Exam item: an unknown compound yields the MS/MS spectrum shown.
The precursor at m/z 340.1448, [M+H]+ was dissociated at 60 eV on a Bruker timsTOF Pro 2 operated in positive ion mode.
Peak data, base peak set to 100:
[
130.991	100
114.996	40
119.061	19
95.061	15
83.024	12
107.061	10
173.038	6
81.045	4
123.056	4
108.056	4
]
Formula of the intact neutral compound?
C14H21N5O3S
Resolved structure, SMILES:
COC1CC(c2ncc[nH]2)N(S(=O)(=O)c2cnn(C(C)C)c2)C1
Name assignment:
4-{[(4R)-2-(1H-imidazol-2-yl)-4-methoxypyrrolidin-1-yl]sulfonyl}-1-(propan-2-yl)-1H-pyrazole
